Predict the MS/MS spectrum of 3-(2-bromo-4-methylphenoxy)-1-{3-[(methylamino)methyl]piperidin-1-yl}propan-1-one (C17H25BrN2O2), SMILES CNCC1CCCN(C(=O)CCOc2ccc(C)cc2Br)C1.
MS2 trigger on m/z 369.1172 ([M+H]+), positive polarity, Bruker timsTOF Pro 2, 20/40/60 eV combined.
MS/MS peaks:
(98.097, 23) [C6H12N+], (134.037, 4), (152.108, 15) [C9H14NO+], (165.140, 6) [C10H17N2+], (183.151, 29) [C10H19N2O+], (198.976, 7) [C8H8BrO+], (338.076, 4) [C16H21BrNO2+], (369.118, 100) [C17H26BrN2O2+]
CCS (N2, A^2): 173.4
